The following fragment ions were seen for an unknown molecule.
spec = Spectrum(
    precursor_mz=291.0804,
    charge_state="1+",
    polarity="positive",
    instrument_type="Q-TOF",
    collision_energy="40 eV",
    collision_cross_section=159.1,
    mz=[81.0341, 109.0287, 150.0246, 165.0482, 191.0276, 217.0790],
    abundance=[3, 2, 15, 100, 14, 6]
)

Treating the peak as [M+H]+ leaves a neutral of 291.0804 - 1.0073 = 290.0731 Da.
Entry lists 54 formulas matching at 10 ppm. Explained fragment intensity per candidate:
C14H14N2O3S +2.1 ppm, 100%
C9H9F3N6O2 -2.7 ppm, 100%
C13H16ClFO4 +3.5 ppm, 100%
Equally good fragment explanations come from C14H14N2O3S and C9H9F3N6O2. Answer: C14H14N2O3S, with +2.1 ppm error and RDBE 9.
Fragment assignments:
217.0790 C12H13N2S+, loss of C2H2O3
191.0276 C9H7N2OS+, loss of C5H8O2
165.0482 C8H9N2S+, loss of C6H6O3
150.0246 C7H6N2S+, loss of C7H9O3
81.0341 C5H5O+, loss of C9H10N2O2S
Putative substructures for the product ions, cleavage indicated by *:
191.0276 *C(=O)N=c1sc2ccccc2n1C
165.0482 *N=c1sc2ccccc2n1C
150.0246 *N=c1sc2ccccc2n1*
Structure: Cn1c(=NC(=O)CC2COC(=O)C2)sc2ccccc21 (C14H14N2O3S).
